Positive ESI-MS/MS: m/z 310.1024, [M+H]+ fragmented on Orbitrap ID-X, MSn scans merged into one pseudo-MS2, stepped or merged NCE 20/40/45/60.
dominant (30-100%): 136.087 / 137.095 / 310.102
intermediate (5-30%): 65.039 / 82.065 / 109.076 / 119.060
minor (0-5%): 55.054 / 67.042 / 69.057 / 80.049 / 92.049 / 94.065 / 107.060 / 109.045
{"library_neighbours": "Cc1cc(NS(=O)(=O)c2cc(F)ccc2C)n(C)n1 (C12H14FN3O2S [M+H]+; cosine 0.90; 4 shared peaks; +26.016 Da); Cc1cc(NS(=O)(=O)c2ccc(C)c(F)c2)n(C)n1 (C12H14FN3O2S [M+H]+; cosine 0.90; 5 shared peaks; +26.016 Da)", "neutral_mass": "309.0947", "formula": "C14H16FN3O2S", "precursor_ion": "C14H17FN3O2S+", "smiles": "c1cc(C)cc(F)c1S(=O)(=O)Nc1c2c(nn1C)CCC2"}
